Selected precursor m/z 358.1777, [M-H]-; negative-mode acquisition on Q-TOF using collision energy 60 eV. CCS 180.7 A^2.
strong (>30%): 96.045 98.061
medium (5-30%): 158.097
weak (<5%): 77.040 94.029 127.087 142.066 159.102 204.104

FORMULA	C19H25N3O4
SMILES	O=C(O)c1ccccc1C1CCN(C(=O)NCC2CCCNC2=O)CC1
